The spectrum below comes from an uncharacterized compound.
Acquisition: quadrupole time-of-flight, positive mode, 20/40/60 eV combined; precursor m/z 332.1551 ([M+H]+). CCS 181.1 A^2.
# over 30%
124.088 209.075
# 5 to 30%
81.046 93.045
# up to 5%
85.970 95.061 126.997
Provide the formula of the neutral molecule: C16H21N5OS
Q: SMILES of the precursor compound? c1(NC(=O)N(C)Cc2cnccn2)ncc(C2CCCCC2)s1
